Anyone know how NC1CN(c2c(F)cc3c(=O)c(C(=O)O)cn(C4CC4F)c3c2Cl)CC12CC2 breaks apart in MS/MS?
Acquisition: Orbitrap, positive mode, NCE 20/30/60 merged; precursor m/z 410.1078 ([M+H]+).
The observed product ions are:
Masse 59.0289, Int. 32 = C3H4F+;
Masse 67.0539, Int. 21 = C5H7+;
Masse 69.0696, Int. 17 = C5H9+;
Masse 79.0539, Int. 16 = C6H7+;
Masse 190.0462, Int. 19;
Masse 194.0039, Int. 21;
Masse 199.0427, Int. 25;
Masse 206.0168, Int. 30;
Masse 219.0489, Int. 16;
Masse 221.9992, Int. 25;
Masse 225.0460, Int. 17;
Masse 226.0233, Int. 16 = C11H7ClF2N+;
Masse 234.0117, Int. 27 = C12H6ClFNO+;
Masse 254.0181, Int. 18 = C12H7ClF2NO+;
Masse 262.0670, Int. 65;
Masse 281.0297, Int. 84 = C13H8ClF2N2O+;
Masse 290.0626, Int. 38 = C15H10F2NO3+;
Masse 349.0922, Int. 100 = C18H16ClF2N2O+;
Masse 393.0821, Int. 100 = C19H16ClF2N2O3+;
Masse 410.1089, Int. 20 = C19H19ClF2N3O3+
